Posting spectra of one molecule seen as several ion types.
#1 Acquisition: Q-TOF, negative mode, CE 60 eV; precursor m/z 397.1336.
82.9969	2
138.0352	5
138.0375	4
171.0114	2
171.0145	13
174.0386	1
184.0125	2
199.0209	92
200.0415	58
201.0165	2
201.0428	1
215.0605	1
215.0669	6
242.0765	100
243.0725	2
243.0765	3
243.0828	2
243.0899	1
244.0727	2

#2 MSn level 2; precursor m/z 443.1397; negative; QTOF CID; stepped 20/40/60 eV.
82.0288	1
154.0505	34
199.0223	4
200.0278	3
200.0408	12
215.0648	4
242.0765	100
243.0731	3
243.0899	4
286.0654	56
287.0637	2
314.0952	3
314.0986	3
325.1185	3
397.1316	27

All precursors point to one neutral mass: 398.1409 from 397.1336 as [M-H]-, 398.1415 from 443.1397 as [M+HCOO]-.
FORMULA	C20H22N4O3S
FRAGMENTS	from the [M-H]- precursor, 242.0765 C13H12N3S-
NAME	1-[(prop-2-en-1-yl)carbamoyl]ethyl 1-(propan-2-yl)-6-(thiophen-2-yl)-1H-pyrazolo[3,4-b]pyridine-4-carboxylate
SMILES	C=CCNC(=O)C(C)OC(=O)c1cc(-c2cccs2)nc2c1cnn2C(C)C
